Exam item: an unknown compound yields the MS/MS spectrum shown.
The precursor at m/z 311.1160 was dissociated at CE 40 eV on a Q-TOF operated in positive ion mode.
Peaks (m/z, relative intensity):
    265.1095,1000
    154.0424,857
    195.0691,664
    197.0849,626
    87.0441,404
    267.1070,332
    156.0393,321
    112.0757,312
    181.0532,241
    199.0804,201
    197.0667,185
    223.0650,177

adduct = [M+H]+
precursor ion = C15H20ClN2O3+
fragments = 265.1095 C14H18ClN2O+, 195.0691 C10H12ClN2+, 154.0424 C8H9ClN+
neutral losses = CH2O2 (formic acid (or H2O + CO)) to 265.1095
formula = C15H19ClN2O3
smiles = O=C(O)CCCC(=O)N1CCN(c2ccccc2Cl)CC1
